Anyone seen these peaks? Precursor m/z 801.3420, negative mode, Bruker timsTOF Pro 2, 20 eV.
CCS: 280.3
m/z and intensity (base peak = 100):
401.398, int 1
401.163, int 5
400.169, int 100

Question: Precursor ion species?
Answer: [2M-H]-
Question: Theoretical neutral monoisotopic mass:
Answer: 401.1751
Question: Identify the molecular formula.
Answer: C21H24FN3O4
Question: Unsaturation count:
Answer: 11
